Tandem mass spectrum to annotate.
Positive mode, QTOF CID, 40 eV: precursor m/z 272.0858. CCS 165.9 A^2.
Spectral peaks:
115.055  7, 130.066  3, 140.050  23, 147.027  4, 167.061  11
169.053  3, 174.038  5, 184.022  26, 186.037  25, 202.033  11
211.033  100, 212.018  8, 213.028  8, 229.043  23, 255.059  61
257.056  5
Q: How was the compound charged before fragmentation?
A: [M+H]+
Q: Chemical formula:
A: C14H13N3OS
Q: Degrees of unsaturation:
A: 10
Q: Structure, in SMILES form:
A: NCCn1cnc2scc(-c3ccccc3)c2c1=O
